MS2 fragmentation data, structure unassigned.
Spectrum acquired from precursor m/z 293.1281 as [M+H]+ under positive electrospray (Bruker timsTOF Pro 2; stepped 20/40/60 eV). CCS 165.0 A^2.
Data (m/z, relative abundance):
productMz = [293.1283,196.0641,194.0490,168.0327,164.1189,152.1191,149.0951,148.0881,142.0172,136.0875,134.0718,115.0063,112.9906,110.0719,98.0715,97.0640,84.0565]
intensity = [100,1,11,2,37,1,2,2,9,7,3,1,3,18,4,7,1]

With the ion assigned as [M+H]+, the free molecule has mass 293.1281 - 1.0073 = 292.1208.
Mass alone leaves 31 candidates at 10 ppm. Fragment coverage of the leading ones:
C10H20N4O4S +1.0 ppm, 94%
C9H18FN6O2P -1.6 ppm, 89%
C13H17ClN6 +1.7 ppm, 97%
C11H13FN8O +4.1 ppm, 83%
C10H21ClN6S -9.8 ppm, 82%
Fragment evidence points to C13H17ClN6; deviation +1.7 ppm, 8 rings plus double bonds.
Main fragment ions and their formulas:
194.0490 C9H9ClN3+, loss of C4H9N3
164.1189 C9H14N3+, loss of C4H4ClN3
142.0172 C5H5ClN3+, loss of C8H13N3
136.0875 C7H10N3+, loss of C6H8ClN3
110.0719 C5H8N3+, loss of C8H10ClN3
Fragments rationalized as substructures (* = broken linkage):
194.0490 *C1CCN(c2ncc(Cl)cn2)CC1
164.1189 *CCC(CC*)Cc1nncn1C
110.0719 *C(*)Cc1nncn1C
Our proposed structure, Cn1cnnc1CC1CCN(c2ncc(Cl)cn2)CC1, matches the formula C13H17ClN6.
